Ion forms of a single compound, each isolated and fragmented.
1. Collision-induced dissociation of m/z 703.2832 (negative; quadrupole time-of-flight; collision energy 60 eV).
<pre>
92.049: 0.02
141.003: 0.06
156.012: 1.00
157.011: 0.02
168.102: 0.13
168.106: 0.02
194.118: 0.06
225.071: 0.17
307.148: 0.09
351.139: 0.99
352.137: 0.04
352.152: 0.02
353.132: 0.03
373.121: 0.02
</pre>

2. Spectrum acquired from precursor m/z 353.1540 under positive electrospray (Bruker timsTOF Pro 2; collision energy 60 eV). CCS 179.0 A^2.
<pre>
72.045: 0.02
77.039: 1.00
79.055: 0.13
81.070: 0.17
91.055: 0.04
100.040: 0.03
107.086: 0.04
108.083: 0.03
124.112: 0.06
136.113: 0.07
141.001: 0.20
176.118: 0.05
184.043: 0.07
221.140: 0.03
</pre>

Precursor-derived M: 352.1452 from 703.2832 as [2M-H]-, 352.1467 from 353.1540 as [M+H]+.
Q: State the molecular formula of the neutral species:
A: C17H24N2O4S
Q: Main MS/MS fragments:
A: from the [2M-H]- precursor, 307.148 C16H23N2O2S-; 194.118 C11H16NO2-; 168.102 C9H14NO2-; 156.012 C6H6NO2S-
Q: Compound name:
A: 1-(2-benzenesulfonamidoethyl)-octahydro-1H-indole-2-carboxylic acid
Q: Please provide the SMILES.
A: O=C(O)C1CC2CCCCC2N1CCNS(=O)(=O)c1ccccc1
